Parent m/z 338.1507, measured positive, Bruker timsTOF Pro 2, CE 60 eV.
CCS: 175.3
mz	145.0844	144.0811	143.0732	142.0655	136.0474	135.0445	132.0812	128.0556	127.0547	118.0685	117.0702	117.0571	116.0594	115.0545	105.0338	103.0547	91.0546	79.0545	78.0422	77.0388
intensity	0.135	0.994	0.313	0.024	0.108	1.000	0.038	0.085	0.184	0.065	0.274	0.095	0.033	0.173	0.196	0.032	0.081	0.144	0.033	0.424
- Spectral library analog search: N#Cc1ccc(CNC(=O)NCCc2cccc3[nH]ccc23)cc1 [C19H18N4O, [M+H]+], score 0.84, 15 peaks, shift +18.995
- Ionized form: [M+H]+
- Elemental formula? C19H19N3O3
- Can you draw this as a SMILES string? O=C(NCCc1c[nH]c2ccccc12)NCc1ccc2c(c1)OCO2
- What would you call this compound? 1-[(1,3-dioxaindan-5-yl)methyl]-3-[2-(1H-indol-3-yl)ethyl]urea
